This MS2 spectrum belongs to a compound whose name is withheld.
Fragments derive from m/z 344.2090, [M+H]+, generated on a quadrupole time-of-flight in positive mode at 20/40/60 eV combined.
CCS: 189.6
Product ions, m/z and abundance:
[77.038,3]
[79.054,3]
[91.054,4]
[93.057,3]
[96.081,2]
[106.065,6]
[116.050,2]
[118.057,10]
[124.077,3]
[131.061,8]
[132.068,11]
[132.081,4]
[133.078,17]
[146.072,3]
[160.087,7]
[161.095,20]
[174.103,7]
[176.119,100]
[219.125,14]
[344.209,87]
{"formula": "C18H25N5O2", "smiles": "CCCc1nc(C)c(C(=O)N2CCCC2c2ccc(N(C)C)nn2)o1"}
